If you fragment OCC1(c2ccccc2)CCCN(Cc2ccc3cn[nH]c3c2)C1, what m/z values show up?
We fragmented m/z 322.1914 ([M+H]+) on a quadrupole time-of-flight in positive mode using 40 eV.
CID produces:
77.0383 34
91.0542 55
103.0545 24
131.0607 999
174.1284 95
192.1384 76
CCS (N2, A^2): 177.3
